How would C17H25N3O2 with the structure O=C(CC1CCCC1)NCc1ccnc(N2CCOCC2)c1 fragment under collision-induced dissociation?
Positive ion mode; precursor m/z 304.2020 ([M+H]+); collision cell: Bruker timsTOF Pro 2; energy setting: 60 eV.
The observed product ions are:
134.0831 999
121.0764 905
133.0761 671
148.0878 662
132.0685 657
80.0499 297
119.0607 265
131.0606 263
